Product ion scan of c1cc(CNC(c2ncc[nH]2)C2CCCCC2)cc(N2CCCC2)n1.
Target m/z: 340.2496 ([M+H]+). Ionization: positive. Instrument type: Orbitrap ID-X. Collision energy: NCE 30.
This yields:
intense (> 30 %) at m/z 177.1260 [C10H15N3+], 178.1338 [C10H16N3+], 272.2121 [C17H26N3+].
moderate (5–30 %) at m/z 163.1228 [C10H15N2+], 176.1182 [C10H14N3+].
faint (≤ 5 %) at m/z 69.0446 [C3H5N2+], 161.1072 [C10H13N2+].
